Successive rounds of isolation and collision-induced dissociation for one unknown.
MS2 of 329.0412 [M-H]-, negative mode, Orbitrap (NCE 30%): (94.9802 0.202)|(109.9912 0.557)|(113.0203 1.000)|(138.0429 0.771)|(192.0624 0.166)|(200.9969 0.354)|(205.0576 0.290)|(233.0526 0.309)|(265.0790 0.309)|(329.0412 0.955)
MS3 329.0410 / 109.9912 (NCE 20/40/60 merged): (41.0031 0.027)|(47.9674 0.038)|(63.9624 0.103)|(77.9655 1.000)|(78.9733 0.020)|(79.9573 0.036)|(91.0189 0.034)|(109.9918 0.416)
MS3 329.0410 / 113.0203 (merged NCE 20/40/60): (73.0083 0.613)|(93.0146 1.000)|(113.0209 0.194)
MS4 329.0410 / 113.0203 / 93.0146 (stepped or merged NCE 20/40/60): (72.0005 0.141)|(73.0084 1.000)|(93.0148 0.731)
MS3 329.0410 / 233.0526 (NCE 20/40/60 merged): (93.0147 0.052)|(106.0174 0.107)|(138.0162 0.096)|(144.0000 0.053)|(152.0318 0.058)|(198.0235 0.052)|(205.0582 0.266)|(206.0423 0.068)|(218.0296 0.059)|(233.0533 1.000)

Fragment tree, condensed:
C13H11F2N2O4S-, minus C7H8N2O4S gives C6H3F2-, minus FH gives C6H2F-
C13H11F2N2O4S-, minus CH4O3S gives C12H7F2N2O-
formula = C13H12F2N2O4S
smiles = COC(=O)C1=CN(Cc2cc(F)cc(F)c2)S(=O)(=O)N=C1C
